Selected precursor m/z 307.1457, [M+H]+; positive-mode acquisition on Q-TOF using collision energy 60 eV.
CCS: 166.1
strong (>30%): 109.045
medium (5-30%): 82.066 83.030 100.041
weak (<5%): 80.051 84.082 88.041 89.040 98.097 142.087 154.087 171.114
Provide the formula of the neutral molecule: C16H19FN2O3
Structure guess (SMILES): O=C(Cc1ccccc1F)N1CCC(CN2CCOC2=O)C1
Best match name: 3-({1-[2-(2-fluorophenyl)acetyl]pyrrolidin-3-yl}methyl)-1,3-oxazolidin-2-one
